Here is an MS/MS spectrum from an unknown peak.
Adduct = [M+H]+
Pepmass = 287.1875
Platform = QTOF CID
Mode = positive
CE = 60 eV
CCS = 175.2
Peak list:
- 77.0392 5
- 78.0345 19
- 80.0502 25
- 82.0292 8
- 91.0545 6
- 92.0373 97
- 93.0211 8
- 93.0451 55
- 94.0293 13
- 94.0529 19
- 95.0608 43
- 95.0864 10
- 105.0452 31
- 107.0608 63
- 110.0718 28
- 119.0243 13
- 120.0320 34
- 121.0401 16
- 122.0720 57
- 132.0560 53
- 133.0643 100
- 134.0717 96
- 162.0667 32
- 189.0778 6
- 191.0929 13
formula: C16H22N4O
smiles: C1CCCCC1CN(C)C(=O)c1ccc2nnc(C)n2c1
name: N-(cyclohexylmethyl)-N,3-dimethyl-[1,2,4]triazolo[4,3-a]pyridine-6-carboxamide
